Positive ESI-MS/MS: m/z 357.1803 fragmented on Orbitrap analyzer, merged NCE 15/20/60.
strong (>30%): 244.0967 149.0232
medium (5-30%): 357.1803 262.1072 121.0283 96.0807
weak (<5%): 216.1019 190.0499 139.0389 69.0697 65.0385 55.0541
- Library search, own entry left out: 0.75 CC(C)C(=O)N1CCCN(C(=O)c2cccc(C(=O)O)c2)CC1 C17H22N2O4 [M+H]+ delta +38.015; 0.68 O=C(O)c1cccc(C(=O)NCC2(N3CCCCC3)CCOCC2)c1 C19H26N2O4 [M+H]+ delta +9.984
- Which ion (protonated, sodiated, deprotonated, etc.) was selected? [M+H]+
- Neutral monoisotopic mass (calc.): 356.1736
- Elemental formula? C20H24N2O4
- Which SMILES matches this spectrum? O=C1CCCCCN1C(=O)c1cccc(C(=O)N2CCCCCC2=O)c1
